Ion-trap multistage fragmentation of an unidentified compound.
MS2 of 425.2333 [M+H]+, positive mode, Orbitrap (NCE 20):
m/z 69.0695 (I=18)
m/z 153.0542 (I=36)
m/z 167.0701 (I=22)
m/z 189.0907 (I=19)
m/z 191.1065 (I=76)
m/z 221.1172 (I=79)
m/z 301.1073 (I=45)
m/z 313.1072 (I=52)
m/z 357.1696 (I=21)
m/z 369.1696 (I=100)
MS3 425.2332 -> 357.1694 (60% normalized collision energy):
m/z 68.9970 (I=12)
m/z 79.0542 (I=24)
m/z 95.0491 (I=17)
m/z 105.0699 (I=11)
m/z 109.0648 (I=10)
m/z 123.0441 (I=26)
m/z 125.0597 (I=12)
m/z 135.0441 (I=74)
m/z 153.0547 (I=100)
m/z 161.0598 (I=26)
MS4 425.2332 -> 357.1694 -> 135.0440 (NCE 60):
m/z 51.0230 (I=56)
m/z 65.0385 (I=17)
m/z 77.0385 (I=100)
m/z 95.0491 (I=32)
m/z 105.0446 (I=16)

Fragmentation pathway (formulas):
C26H33O5+ -(C5H8)-> C21H25O5+ -(C13H18O3)-> C8H7O2+
FORMULA	C26H32O5
CLASS	Isoflavonoids / O-methylated isoflavonoids
SMILES	COc1c(CC=C(C)C)c(O)cc2c1CC(c1ccc(O)c(CC=C(C)C)c1O)CO2
NAME	Licoricidin
